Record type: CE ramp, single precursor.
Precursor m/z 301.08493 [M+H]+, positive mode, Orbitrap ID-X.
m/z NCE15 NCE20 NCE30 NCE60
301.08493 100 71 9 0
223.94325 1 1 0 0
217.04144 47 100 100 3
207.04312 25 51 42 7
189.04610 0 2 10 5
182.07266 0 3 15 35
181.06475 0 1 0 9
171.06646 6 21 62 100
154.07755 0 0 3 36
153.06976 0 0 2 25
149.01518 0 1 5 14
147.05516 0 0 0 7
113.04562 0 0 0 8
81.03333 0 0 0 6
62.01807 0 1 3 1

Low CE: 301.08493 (C15H14ClN4O+) most intense. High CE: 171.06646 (C9H7N4+) most intense.
Q: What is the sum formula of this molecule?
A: C15H13ClN4O
Q: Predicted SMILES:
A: Clc1ccccc1C1CC(c2ccco2)n2ncnc2N1
